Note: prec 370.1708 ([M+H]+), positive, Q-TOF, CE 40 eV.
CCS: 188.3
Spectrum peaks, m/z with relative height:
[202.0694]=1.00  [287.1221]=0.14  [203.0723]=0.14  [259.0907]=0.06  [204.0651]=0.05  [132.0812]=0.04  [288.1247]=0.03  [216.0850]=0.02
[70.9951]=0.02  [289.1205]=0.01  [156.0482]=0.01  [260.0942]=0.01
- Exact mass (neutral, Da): 369.1623
- Annotate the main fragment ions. 287.1221 C16H19N2OS+, 259.0907 C14H15N2OS+, 202.0694 C12H12NS+
- Write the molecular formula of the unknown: C19H23N5OS
- Structure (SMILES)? CCc1ccc(-c2nc(CN3CCOCC3c3ncnn3C)cs2)cc1
